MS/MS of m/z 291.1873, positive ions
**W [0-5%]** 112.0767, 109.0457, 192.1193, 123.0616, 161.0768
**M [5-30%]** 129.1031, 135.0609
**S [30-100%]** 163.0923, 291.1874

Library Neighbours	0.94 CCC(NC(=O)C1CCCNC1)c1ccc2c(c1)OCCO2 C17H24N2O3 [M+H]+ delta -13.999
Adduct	[M+H]+
Candidate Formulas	C17H23FN2O (+2.0 ppm), C15H28FO2P (-3.7 ppm), C20H22N2 (+5.9 ppm), C10H20F2N8 (+7.3 ppm), C14H27FN2OS (-9.6 ppm); 13 CHNOPSFCl formulas within 10 ppm
Formula	C17H23FN2O
Fragments	163.0923 C11H12F+, 135.0609 C9H8F+, 129.1031 C6H13N2O+, 112.0767 C6H10NO+
Diagnostic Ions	109.0457 = fluorobenzyl
Rdbe	7
Smiles	CC1(c2ccc(F)cc2)CC(NCCC2CCC(=O)N2)C1
Instrument	Bruker timsTOF Pro 2
Collision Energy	20 eV
Ccs	175.9
